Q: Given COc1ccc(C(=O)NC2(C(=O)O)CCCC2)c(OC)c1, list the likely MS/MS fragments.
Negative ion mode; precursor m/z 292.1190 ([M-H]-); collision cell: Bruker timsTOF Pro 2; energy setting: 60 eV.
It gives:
(81.0348,4); (91.0189,6); (92.0271,100); (108.0200,40); (111.0455,5); (112.0194,5); (118.0292,27); (121.0296,60); (135.0443,11); (144.0464,26); (145.0549,7); (146.0213,4); (146.0251,3); (149.0249,40); (159.0306,8); (172.0410,60); (186.0482,6); (186.0546,24); (232.0979,13)
Collision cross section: 174.1
